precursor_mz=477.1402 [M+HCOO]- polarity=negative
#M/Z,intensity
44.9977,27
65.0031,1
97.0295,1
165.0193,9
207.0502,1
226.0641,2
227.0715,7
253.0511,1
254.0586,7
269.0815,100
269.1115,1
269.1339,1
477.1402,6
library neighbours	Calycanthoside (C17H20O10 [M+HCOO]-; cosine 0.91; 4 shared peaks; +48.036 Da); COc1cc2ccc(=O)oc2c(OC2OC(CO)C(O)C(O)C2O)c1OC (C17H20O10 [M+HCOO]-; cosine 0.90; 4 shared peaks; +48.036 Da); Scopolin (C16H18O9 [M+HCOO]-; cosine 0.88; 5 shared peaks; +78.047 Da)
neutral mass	432.1420
formula	C22H24O9
fragments	269.0815 C16H13O4-; 254.0586 C15H10O4-; 227.0715 C14H11O3-; 165.0193 C8H5O4-; 44.9977 CHO2-
groups	ketone, alcohol, methoxy, glycoside, benzene ring
smiles	COc1cc(OC2OC(CO)C(O)C(O)C2O)cc2c1C(=O)CC(c1ccccc1)O2
name	5-MethoxyPinocembroside
instrument	Orbitrap ID-X
collision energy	stepped or merged NCE 15/20/60
